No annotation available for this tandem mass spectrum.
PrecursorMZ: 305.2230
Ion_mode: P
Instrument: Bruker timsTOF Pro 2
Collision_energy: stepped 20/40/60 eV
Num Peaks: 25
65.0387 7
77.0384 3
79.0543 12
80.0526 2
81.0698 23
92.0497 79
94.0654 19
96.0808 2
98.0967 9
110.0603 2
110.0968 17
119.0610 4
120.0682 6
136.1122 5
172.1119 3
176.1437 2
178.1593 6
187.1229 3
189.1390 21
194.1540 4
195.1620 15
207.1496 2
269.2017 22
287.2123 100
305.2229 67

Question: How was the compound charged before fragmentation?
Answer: [M+H]+
Question: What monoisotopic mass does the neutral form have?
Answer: 304.2151
Question: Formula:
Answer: C18H28N2O2
Question: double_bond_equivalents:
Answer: 6
Question: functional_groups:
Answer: alcohol; tertiary amine; pyridine
Question: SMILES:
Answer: C(c1cccnc1)N(CC1(O)CCCC1)CC1(O)CCCC1
